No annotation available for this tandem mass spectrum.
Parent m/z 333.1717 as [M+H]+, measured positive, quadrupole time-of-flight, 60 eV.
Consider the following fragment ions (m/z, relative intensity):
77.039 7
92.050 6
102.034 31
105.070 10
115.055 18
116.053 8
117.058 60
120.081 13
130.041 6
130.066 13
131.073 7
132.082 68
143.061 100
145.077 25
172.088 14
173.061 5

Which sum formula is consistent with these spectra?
C20H20N4O
Predicted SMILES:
N1(c2nc3ccccc3nc2C)CCc2c(cccc2NC(C)=O)C1
Any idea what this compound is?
N-[2-(3-methylquinoxalin-2-yl)-1,2,3,4-tetrahydroisoquinolin-5-yl]acetamide
